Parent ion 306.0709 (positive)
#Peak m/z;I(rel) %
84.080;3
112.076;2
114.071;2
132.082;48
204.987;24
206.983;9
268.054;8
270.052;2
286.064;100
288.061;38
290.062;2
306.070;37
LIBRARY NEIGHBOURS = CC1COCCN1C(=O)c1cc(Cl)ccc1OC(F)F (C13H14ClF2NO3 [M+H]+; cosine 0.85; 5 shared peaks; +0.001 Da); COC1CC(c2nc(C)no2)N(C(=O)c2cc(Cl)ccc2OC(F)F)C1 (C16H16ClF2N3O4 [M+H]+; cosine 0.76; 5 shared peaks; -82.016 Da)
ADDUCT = [M+H]+
FORMULA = C13H14ClF2NO3
PRECURSOR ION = C13H15ClF2NO3+
FRAGMENTS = 286.064 C13H14ClFNO3+; 268.054 C13H12ClFNO2+; 204.987 C8H4ClF2O2+; 84.080 C5H10N+
SMILES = O=C(c1cc(Cl)ccc1OC(F)F)N1CCC(O)CC1
INSTRUMENT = Bruker timsTOF Pro 2
COLLISION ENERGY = 20 eV
CCS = 161.7
